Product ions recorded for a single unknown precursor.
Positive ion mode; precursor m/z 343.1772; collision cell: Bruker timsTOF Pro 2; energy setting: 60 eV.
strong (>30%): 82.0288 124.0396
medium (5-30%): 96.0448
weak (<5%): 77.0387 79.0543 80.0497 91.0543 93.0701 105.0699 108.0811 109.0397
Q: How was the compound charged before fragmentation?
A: [M+H]+
Q: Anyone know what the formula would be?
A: C18H22N4O3
Q: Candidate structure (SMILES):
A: Cc1nc(C(=O)N2CC3CCCC3(c3nnc(C4CC4)o3)C2)c(C)o1
